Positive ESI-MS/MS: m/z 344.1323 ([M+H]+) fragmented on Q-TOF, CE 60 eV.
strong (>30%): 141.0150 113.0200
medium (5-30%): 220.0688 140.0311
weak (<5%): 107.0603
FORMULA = C17H15F2N5O
SMILES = Cc1cc(C)nc(-n2nc(C)cc2NC(=O)c2ccc(F)cc2F)n1
